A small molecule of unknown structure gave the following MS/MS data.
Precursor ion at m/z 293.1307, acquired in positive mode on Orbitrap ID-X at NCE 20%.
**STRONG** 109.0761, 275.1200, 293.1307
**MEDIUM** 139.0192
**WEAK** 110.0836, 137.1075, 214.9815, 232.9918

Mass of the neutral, [M+H]+ basis: 293.1307 - 1.0073 = 292.1234 Da
5 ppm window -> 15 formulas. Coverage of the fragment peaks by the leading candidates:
C12H18F2N2O4 -0.1 ppm, 89%
C8H17FN8OS +1.4 ppm, 98%
C15H17FN2O3 +3.8 ppm, 98%
C15H20N2O2S -3.9 ppm, 89%
Fragment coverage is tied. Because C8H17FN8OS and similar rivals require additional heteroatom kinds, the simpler C15H17FN2O3 is chosen (+3.8 ppm; RDBE 8).
MS2 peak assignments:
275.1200 C15H16FN2O2+, loss of water (H2O)
139.0192 C7H4FO2+, loss of C8H14N2O
137.1075 C8H13N2+, loss of C7H5FO3
109.0761 C6H9N2+, loss of C9H9FO3
Substructure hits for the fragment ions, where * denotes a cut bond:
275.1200 *C(=O)c1ccc(F)c(OCCCc2c(C)n[nH]c2C)c1
139.0192 *c1cc(C(=O)O)ccc1F
137.1075 *CCCc1c(C)n[nH]c1C
109.0761 *Cc1c(C)n[nH]c1C
Spectrum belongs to Acoramidis (C15H17FN2O3); structure given as Cc1n[nH]c(C)c1CCCOc1cc(C(=O)O)ccc1F.
What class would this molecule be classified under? Benzoic acids and derivatives
